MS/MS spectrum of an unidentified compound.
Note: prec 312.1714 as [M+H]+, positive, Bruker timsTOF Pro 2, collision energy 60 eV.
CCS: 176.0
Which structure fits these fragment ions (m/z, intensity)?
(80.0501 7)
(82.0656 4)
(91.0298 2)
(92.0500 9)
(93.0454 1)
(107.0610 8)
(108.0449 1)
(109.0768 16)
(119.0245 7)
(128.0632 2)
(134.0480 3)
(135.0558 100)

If [M+H]+ is correct, the neutral compound is 312.1714 - 1.0073 = 311.1641 Da.
Neutral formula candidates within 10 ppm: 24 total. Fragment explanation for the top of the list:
C15H22FN3O3 -1.3 ppm, 99%
C18H21N3O2 +2.4 ppm, 99%
C11H18FN9O +7.4 ppm, 99%
Candidate C18H21N3O2 preferred (+2.4 ppm, RDBE 10); candidates such as C15H22FN3O3 achieve the same coverage only with more heteroatom kinds.
Sub-formulas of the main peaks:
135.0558 C7H7N2O+, loss of C11H15NO
109.0768 C6H9N2+, loss of C12H13NO2
107.0610 C6H7N2+, loss of C12H15NO2
92.0500 C6H6N+, loss of C12H16N2O2
80.0501 C5H6N+, loss of C13H16N2O2
Interpreted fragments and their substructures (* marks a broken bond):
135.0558 *C(=O)Nc1cncc(C)c1
109.0768 *Nc1cncc(C)c1
107.0610 *Nc1cncc(C)c1
92.0500 *c1cncc(C)c1
Solution: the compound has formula C18H21N3O2 and SMILES Cc1cncc(NC(=O)NCC2CCOC2c2ccccc2)c1.
